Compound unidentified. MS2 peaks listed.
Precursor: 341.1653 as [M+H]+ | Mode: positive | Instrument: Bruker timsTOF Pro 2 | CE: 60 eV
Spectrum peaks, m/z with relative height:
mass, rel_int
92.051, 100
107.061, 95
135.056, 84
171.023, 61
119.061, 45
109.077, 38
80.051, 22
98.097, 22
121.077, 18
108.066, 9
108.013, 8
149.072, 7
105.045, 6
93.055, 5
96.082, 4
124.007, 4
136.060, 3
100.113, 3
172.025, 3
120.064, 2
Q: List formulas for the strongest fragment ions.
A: 135.056 C7H7N2O+; 121.077 C7H9N2+; 119.061 C7H7N2+; 109.077 C6H9N2+; 107.061 C6H7N2+; 98.097 C6H12N+; 92.051 C6H6N+; 80.051 C5H6N+
Q: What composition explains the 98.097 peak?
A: C6H12N+
Q: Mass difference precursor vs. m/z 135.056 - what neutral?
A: C8H18N2O2S
Q: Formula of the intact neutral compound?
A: C15H24N4O3S
Q: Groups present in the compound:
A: amide; sulfonamide; pyridine; piperidine
Q: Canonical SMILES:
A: c1nc(NC(=O)CN(C)S(=O)(=O)N2CCCCC2C)ccc1C
